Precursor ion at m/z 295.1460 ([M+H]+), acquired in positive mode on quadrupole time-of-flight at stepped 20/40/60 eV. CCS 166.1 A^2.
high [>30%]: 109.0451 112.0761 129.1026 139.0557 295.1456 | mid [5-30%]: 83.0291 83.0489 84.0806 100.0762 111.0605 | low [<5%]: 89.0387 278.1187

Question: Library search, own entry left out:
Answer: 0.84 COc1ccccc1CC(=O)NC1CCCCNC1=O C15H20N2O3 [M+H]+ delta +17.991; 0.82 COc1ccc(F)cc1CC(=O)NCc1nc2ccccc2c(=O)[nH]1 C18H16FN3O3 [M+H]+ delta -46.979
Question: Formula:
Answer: C15H19FN2O3
Question: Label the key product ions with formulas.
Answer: 139.0557 C8H8FO+; 129.1026 C6H13N2O+; 112.0761 C6H10NO+; 109.0451 C7H6F+; 84.0806 C5H10N+
Question: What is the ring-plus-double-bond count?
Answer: 7
Question: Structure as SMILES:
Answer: COc1ccc(F)cc1CC(=O)N1CC(C)C(C(N)=O)C1
Question: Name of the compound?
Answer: (3S,4S)-1-[2-(5-fluoro-2-methoxyphenyl)acetyl]-4-methylpyrrolidine-3-carboxamide
